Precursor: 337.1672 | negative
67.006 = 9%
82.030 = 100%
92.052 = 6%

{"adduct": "[M-H]-", "formula": "C19H22N4O2", "groups": "amide, benzene ring, pyrazole", "smiles": "Cc1cc(C(=O)Nc2c(C)c(C(C)(C)C)nn2-c2ccccc2)no1", "instrument": "Bruker timsTOF Pro 2", "collision_energy": "60 eV", "ccs": "267.1"}
